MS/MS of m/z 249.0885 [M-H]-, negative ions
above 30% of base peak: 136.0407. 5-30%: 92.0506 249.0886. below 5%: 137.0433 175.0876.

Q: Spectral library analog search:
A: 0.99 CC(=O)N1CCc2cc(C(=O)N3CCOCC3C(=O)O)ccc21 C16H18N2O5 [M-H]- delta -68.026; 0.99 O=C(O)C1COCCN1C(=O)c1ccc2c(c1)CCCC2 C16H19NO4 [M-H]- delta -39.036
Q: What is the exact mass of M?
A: 250.0954
Q: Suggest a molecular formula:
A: C12H14N2O4
Q: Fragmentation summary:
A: 92.0506 C6H6N-
Q: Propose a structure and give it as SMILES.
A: Cc1cccc(C(=O)N2CCOCC2C(=O)O)n1
Q: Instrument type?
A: Bruker timsTOF Pro 2
Q: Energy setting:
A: stepped 20/40/60 eV
Q: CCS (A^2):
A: 160.4
